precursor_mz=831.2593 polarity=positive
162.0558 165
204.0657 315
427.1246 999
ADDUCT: [2M+Na]+
FORMULA: C21H19F3N2O3
FRAGMENTS: 204.0657 C11H10NO3+
SMILES: O=C(CCN1C(=O)COc2ccccc21)N1CCCc2cc(C(F)(F)F)ccc21
INSTRUMENT: Bruker timsTOF Pro 2
COLLISION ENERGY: 60 eV
CCS: 276.9
